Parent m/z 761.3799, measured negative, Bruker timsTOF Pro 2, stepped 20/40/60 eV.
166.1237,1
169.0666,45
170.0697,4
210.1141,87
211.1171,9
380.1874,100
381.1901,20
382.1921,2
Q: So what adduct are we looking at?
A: [2M-H]-
Q: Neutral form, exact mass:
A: 381.1940
Q: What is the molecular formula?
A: C23H27NO4
Q: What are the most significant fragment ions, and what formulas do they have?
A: 380.1874 C23H26NO4-, 210.1141 C11H16NO3-, 169.0666 C12H9O-
Q: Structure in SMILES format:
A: O=C(O)CCC1CCCN(C(=O)CCOc2ccccc2-c2ccccc2)C1
